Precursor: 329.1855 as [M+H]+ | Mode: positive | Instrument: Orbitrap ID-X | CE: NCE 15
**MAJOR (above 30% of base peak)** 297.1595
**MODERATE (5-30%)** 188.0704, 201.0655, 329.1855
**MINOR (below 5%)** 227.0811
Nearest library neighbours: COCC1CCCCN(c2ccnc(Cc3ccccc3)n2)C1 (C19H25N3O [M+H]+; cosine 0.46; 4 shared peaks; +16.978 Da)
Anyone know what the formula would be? C19H24N2O3
MS2 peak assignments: 297.1595 C18H21N2O2+; 201.0655 C11H9N2O2+; 188.0704 C11H10NO2+
Assigned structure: COC(=O)c1cn(CC(=O)N2C(C)CCCC2C)c2ccccc12
